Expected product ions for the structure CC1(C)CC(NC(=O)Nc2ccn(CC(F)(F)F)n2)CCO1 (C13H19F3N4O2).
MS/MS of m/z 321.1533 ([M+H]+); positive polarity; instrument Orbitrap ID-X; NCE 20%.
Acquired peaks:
mz,intensity
69.070,4
74.060,8
95.085,27
113.096,5
192.038,8
209.065,100
247.080,2
265.091,5
